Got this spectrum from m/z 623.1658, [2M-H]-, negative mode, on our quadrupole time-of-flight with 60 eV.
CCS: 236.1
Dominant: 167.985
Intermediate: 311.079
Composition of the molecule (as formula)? C10H15F3N4O2S
Degree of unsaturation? 4
Proposed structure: CC(C)(O)C(C)(C)NC(=O)Nc1nnc(C(F)(F)F)s1
Common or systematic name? 3-(3-hydroxy-2,3-dimethylbutan-2-yl)-1-[5-(trifluoromethyl)-1,3,4-thiadiazol-2-yl]urea
